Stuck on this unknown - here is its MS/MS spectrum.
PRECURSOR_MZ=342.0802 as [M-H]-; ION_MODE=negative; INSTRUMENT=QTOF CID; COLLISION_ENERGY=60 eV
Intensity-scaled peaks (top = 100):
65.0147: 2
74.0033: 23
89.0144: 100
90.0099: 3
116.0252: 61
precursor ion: C13H17ClN5O2S-
formula: C13H18ClN5O2S
rdbe: 7
groups: sulfonamide; pyridine; aryl chloride
smiles: O=S(=O)(NCc1nnc2ccc(Cl)cn12)N1CCCCCC1
